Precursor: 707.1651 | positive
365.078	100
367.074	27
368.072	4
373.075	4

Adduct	[2M+Na]+
Formula	C17H15ClN4O2
Instrument	Bruker timsTOF Pro 2
Collision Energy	20 eV
Ccs	246.1
